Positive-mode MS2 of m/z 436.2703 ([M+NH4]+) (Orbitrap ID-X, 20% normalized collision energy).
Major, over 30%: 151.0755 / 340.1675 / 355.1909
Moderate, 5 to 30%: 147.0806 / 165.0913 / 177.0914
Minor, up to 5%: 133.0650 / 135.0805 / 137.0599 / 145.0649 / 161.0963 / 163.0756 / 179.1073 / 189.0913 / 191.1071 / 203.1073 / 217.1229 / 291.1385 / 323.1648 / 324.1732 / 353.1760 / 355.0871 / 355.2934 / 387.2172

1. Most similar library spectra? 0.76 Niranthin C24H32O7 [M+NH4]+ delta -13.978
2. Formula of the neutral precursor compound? C24H34O6
3. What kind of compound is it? Dibenzylbutane lignans
4. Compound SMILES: c1(OC)cc(CC(COC)C(COC)Cc2ccc(OC)c(OC)c2)ccc1OC
5. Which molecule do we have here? Phyllanthin
